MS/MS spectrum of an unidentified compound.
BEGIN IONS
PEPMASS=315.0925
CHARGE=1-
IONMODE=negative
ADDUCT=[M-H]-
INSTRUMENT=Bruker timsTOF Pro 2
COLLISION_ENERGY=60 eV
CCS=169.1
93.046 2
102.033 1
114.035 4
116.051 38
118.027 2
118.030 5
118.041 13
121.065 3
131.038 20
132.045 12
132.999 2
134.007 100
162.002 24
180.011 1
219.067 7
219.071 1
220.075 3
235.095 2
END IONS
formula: C15H16N4O2S
groups: aniline nitrogen; nitrile; sulfonamide; benzene ring; pyridine
smiles: Cc1cc(C#N)ccc1S(=O)(=O)Nc1cnccc1N(C)C
